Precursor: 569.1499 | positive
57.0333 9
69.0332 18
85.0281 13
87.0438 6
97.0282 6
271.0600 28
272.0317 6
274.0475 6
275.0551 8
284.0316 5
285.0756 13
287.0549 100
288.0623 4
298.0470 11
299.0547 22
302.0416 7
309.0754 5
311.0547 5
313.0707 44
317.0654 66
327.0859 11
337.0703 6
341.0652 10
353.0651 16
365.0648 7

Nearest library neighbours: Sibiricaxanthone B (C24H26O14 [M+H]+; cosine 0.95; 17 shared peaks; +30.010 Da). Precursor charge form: [M+H]+. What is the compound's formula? C25H28O15. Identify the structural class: Benzopyrans. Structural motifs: phenol, alcohol, methoxy, benzene ring. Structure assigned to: Polygalaxanthone XI. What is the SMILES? COc1cc2c(=O)c3c(O)c(C4OC(CO)C(O)C(O)C4OC4OCC(O)(CO)C4O)c(O)cc3oc2cc1O. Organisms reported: Polygala tenuifolia. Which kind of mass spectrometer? Orbitrap ID-X. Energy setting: NCE 60%.
